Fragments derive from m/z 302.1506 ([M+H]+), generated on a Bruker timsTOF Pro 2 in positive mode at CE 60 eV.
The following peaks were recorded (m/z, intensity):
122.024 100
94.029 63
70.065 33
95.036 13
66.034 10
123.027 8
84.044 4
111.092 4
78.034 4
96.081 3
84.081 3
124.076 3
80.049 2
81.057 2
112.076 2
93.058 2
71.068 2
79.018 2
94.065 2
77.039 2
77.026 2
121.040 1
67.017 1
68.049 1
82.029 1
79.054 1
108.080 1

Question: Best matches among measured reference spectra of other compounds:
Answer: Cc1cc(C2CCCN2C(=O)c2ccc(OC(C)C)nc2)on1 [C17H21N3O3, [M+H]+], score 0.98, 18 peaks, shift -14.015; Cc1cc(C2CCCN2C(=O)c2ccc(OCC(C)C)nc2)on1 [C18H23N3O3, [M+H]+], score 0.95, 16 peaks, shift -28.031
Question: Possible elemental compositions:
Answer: C16H19N3O3 (+2.3 ppm), C8H24ClN7OS (-6.1 ppm), C12H25ClFNO4 (-7.6 ppm); 30 CHNOPSFCl formulas within 10 ppm
Question: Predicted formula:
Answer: C16H19N3O3
Question: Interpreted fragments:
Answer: 122.024 C6H4NO2+; 111.092 C6H11N2+; 96.081 C6H10N+; 94.029 C5H4NO+; 84.044 C4H6NO+; 78.034 C5H4N+; 70.065 C4H8N+; 66.034 C4H4N+
Question: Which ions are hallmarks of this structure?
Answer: 70.065 = pyrrolinium (proline/pyrrolidine immonium)
Question: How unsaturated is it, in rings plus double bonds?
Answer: 9
Question: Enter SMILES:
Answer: CCOc1ccc(C(=O)N2CCCC2c2cc(C)no2)cn1
